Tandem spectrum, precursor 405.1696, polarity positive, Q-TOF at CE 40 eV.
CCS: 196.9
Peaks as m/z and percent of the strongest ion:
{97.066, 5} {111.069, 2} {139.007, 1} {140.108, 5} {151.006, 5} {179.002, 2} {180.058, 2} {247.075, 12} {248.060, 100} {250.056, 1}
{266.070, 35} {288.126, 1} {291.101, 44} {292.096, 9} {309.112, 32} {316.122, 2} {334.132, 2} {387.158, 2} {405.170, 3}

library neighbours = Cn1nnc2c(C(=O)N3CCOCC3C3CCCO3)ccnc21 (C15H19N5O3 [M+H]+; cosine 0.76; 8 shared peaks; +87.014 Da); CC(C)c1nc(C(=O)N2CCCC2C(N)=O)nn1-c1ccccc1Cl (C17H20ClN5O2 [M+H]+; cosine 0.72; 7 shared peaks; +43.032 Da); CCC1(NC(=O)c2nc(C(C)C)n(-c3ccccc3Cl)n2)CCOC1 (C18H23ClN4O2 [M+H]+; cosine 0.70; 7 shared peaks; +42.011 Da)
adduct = [M+H]+
candidate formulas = C20H25ClN4O3 (+2.0 ppm), C18H26F6OS (+3.6 ppm), C13H27F3N6OS2 (-4.1 ppm), C19H22F2N6S (+7.1 ppm); 143 CHNOPSFCl formulas within 10 ppm
formula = C20H25ClN4O3
groups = amide, benzene ring, morpholine, aryl chloride
smiles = CC(C)c1nc(C(=O)N2CCOC3(CCOCC3)C2)nn1-c1ccccc1Cl
